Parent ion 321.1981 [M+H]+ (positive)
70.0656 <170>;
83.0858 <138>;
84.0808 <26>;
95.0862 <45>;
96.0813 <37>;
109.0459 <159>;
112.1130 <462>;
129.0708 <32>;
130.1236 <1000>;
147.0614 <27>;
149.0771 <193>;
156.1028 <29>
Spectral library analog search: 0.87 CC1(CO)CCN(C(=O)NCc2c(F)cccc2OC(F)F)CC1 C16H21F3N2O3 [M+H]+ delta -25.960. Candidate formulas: C18H25FN2O2 (+2.6 ppm), C16H30FO3P (-2.6 ppm), C8H23F3N8O2 (+3.8 ppm), C15H29FN2O2S (-8.0 ppm), C16H33O2PS (-9.6 ppm); 19 CHNOPSFCl formulas within 10 ppm. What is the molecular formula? C18H25FN2O2. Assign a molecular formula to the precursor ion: C18H26FN2O2+. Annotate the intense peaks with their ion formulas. 149.0771 C10H10F+; 130.1236 C7H16NO+; 112.1130 C7H14N+. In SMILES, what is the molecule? CC1(CO)CCN(C(=O)NC2CC(c3ccc(F)cc3)C2)CC1. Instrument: Bruker timsTOF Pro 2. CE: 40 eV. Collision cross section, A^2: 186.4.
